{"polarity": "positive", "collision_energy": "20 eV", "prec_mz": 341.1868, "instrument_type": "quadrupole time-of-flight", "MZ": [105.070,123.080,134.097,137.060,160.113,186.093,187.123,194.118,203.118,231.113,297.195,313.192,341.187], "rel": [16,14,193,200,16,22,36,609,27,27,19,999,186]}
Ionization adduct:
[M+H]+
Monoisotopic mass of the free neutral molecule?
340.1787
Can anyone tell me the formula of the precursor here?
C20H25N2O3+
Formula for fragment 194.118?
C11H16NO2+
Neutral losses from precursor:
CO (carbon monoxide) to 313.192
From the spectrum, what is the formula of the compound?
C20H24N2O3
Deduced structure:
CC(C)c1ccoc1C(=O)N1CCCNC(=O)C1Cc1ccccc1
Give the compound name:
3-benzyl-4-[3-(propan-2-yl)furan-2-carbonyl]-1,4-diazepan-2-one
